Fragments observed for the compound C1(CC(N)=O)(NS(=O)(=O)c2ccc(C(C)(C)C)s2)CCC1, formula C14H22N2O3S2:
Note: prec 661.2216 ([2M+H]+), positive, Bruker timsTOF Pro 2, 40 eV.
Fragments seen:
- 30-100%: 112.0761 [C6H10NO+], 272.0782 [C12H18NO2S2+]
- 5-30%: 314.0887 [C14H20NO3S2+], 331.1144 [C14H23N2O3S2+]
- 0-5%: 70.0652 [C4H8N+], 95.0501 [C6H7O+], 191.0490
